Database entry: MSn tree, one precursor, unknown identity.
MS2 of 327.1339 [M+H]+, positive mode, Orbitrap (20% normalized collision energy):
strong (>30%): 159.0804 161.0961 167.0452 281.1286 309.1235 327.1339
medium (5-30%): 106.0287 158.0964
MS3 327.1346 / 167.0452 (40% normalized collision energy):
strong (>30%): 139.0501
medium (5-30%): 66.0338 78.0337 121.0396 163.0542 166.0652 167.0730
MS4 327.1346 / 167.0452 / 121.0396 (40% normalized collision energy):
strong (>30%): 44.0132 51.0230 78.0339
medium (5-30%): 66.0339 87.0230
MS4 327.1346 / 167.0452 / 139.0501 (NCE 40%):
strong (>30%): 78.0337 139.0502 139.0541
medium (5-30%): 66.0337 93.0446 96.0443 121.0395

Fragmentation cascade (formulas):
C18H19N2O4+, minus C11H12O gives C7H7N2O3+, minus CH2O2 gives C6H5N2O+
C18H19N2O4+, minus C11H12O gives C7H7N2O3+, minus CO gives C6H7N2O2+
Q: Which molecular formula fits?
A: C18H18N2O4
Q: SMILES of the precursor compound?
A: COc1ccc(C(NC(=O)c2cc(C(=O)O)ccn2)C2CC2)cc1
